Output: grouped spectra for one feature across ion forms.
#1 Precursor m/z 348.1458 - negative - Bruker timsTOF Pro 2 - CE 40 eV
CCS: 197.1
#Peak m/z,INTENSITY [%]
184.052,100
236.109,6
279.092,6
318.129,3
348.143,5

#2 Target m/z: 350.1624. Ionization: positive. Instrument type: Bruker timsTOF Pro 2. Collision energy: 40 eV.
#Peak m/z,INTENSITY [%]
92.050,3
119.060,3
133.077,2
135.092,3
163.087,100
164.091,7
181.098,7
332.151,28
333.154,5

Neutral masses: 349.1531 from 348.1458 as [M-H]-, 349.1551 from 350.1624 as [M+H]+.
Assigned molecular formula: C19H19N5O2. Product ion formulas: from the [M+H]+ precursor, 332.151 C19H18N5O+; 163.087 C9H11N2O+; 135.092 C8H11N2+. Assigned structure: O=C(Nc1ccc(-c2cc[nH]n2)cc1)c1cc(N2CCOCC2)ccn1.
